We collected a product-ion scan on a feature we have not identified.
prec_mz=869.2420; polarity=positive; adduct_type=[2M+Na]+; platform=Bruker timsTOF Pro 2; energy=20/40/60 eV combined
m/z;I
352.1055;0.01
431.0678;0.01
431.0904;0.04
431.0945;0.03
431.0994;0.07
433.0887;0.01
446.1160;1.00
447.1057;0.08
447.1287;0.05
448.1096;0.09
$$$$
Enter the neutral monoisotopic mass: 423.1253
Which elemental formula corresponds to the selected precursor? C44H42N6NaO8S2+
Neutral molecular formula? C22H21N3O4S
From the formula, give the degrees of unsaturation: 14
Functional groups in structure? amide; benzene ring; furan; pyrimidine
What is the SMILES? CC(c1ccc(S(C)=O)cc1)N(C)C(=O)Cn1cnc2c(oc3ccccc32)c1=O
